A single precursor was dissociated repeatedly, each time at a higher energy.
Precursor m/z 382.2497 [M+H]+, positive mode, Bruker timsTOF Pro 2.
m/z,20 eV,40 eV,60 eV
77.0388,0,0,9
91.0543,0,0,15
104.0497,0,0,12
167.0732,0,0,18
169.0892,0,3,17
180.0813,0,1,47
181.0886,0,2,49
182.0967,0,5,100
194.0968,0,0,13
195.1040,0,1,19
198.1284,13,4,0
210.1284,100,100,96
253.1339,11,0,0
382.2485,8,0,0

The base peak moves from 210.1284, C15H16N+, at the lowest energy to 182.0967, C13H12N+, at the highest.
{"formula": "C23H31N3O2", "smiles": "c1cc(CNC(=O)N2CC(C)C(C)(CO)C2)ccc1N(CC)c1ccccc1"}
